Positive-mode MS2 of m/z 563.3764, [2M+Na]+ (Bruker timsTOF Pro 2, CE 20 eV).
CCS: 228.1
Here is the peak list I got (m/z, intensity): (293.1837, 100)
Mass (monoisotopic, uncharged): 270.1943
Empirical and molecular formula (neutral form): C14H26N2O3
Label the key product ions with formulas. 293.1837 C14H26N2NaO3+
